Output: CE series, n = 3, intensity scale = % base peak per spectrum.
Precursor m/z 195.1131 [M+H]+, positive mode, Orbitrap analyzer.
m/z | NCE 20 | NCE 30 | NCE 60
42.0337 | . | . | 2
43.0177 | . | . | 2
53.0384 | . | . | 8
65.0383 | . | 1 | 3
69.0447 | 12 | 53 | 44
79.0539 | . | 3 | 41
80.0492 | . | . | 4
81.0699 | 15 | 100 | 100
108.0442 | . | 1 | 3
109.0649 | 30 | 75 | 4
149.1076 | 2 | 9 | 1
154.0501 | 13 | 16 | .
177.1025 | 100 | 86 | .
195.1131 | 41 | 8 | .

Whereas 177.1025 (C10H13N2O+) is the most intense fragment under gentle conditions, 81.0699 (C6H9+) prevails under harsh ones.
Major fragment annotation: 177.1025 C10H13N2O+; 109.0649 C7H9O+; 81.0699 C6H9+; 79.0539 C6H7+; 69.0447 C3H5N2+. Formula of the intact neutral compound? C10H14N2O2. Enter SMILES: O=C(O)C1CCCCC1n1cccn1.
